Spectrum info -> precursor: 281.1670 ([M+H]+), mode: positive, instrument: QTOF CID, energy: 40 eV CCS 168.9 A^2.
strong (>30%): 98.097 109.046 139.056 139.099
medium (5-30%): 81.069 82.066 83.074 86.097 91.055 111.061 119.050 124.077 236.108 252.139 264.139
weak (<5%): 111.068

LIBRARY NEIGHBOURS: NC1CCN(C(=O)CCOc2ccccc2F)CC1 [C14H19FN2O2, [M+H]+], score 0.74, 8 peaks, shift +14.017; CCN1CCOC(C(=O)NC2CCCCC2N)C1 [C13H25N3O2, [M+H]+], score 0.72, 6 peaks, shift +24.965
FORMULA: C15H21FN2O2
FRAGMENTS: 139.099 C8H13NO+, 139.056 C8H8FO+, 98.097 C6H12N+
SMILES: Cc1ccc(F)c(OCC(=O)NC2CCNC2(C)C)c1
NAME: N-(2,2-dimethylpyrrolidin-3-yl)-2-(2-fluoro-5-methylphenoxy)acetamide
